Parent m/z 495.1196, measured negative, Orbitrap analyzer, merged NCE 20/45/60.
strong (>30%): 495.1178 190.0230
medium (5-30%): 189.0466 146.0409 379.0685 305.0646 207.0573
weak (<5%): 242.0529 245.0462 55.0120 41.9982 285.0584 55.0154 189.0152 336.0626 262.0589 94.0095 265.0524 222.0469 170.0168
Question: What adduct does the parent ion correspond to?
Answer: [M-H]-
Question: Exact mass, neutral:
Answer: 496.1271
Question: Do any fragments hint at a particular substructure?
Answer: 41.9982 = cyanate
Question: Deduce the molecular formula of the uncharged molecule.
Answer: C24H16F4N6O2
Question: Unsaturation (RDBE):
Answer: 18
Question: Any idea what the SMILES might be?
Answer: c1c(F)ccc2c(C(=O)Nc3c(C(F)(F)F)nn(Cc4ccc(C#N)cc4)c3C)cc(C(N)=O)nc12
